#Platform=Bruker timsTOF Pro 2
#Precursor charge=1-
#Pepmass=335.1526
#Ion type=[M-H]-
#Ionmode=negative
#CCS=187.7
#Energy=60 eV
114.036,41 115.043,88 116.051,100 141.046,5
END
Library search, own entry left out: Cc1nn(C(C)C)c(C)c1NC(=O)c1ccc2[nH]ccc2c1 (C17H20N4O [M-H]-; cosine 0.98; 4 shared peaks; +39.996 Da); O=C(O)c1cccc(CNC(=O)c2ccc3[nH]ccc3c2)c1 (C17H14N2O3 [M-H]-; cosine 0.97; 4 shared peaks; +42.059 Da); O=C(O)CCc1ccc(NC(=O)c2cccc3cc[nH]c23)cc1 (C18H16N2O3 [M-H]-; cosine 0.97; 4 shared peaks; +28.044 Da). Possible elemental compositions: C11H22ClFN8O (+2.9 ppm), C19H20N4O2 (+3.7 ppm), C14H26FN2O4P (-4.6 ppm); 41 CHNOPSFCl formulas within 10 ppm. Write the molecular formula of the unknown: C19H20N4O2. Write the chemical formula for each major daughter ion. 141.046 C9H5N2-; 116.051 C8H6N-; 115.043 C8H5N-; 114.036 C8H4N-. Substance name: N-{[6-(morpholin-4-yl)pyridin-2-yl]methyl}-1H-indole-6-carboxamide. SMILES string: O=C(NCc1cccc(N2CCOCC2)n1)c1ccc2cc[nH]c2c1.
